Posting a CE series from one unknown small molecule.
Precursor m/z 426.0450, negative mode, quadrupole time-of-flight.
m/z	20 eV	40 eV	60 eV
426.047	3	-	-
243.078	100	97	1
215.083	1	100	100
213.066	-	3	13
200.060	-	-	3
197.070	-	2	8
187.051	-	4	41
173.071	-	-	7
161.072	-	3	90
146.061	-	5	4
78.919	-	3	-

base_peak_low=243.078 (C13H11N2O3-); base_peak_high=215.083 (C12H11N2O2-)
How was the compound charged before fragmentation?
[M-H]-
What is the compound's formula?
C20H18BrN3O3
Please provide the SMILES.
O=C1CCc2cc(NC(=O)C3CC(=O)N(c4ccccc4Br)C3)ccc2N1
